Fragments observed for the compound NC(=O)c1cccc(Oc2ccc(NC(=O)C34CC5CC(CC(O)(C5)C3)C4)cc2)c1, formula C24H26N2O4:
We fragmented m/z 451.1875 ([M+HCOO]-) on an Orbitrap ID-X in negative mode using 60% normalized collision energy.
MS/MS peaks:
Abundant, >30%: 41.9981 44.9977 134.0241 362.1756 405.1819 | Less abundant, 5-30%: 285.1364
